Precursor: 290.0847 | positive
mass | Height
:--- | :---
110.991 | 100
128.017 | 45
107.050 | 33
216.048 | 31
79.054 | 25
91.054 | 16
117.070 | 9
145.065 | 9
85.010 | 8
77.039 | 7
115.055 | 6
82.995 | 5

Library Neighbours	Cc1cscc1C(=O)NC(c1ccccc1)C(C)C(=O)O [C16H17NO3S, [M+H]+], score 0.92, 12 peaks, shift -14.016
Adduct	[M+H]+
Neutral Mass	289.0773
Candidate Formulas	C9H14F3NO6 (+0.4 ppm), C15H15NO3S (+0.6 ppm), C12H13F2NO5 (+4.3 ppm), C7H11F4N5O3 (-8.2 ppm), C14H18Cl2FN (-9.0 ppm); 39 CHNOPSFCl formulas within 10 ppm
Formula	C15H15NO3S
Precursor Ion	C15H16NO3S+
Fragments	216.048 C12H10NOS+, 128.017 C5H6NOS+, 110.991 C5H3OS+
Smiles	CC(C(=O)O)C(NC(=O)c1cccs1)c1ccccc1
Instrument	Bruker timsTOF Pro 2
Collision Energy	20/40/60 eV combined
Ccs	162.1
